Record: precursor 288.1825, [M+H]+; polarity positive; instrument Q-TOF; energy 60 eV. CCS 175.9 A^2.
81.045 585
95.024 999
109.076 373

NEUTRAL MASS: 287.1746
FORMULA: C15H21N5O
RDBE: 8
SMILES: CCn1ccnc1CNC(=O)c1ccnn1C1CCCC1
